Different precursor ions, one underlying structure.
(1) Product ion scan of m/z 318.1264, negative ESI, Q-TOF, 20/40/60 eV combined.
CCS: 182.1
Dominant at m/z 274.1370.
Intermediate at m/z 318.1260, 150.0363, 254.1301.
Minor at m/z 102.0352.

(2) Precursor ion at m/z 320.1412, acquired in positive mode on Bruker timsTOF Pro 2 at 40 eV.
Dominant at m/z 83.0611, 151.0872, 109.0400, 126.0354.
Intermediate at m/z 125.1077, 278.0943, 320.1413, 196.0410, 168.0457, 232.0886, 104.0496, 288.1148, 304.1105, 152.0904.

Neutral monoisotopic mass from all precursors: 319.1337 from 318.1264 as [M-H]-, 319.1339 from 320.1412 as [M+H]+.
1. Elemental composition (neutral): C16H18FN3O3
2. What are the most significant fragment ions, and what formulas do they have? from the [M+H]+ precursor, 278.0943 C13H13FN3O3+; 196.0410 C9H7FNO3+; 125.1077 C7H13N2+; 109.0400 C5H5N2O+; 83.0611 C4H7N2+
3. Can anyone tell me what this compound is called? 2-{2-fluoro-4-[1-methyl-3-(propan-2-yl)-1H-pyrazole-5-amido]phenyl}acetic acid
4. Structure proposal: CC(C)c1cc(C(=O)Nc2ccc(CC(=O)O)c(F)c2)n(C)n1
